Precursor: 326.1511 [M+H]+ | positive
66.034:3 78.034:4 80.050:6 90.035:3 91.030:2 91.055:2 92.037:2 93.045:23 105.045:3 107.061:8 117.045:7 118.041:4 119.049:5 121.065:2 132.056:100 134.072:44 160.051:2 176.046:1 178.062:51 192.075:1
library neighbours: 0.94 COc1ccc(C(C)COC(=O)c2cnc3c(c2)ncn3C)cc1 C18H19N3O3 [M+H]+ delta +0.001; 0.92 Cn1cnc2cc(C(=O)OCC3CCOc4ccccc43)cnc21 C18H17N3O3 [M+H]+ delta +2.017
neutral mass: 325.1426
candidate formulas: C17H24ClNO3 (-2.0 ppm), C18H19N3O3 (+3.6 ppm), C18H22ClF2N (+9.0 ppm), C15H21ClFN5 (-9.6 ppm); 36 CHNOPSFCl formulas within 10 ppm
formula: C18H19N3O3
smiles: COc1ccccc1CC(C)OC(=O)c1cnc2c(c1)ncn2C
instrument: Bruker timsTOF Pro 2
collision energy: 60 eV
ccs: 182.2
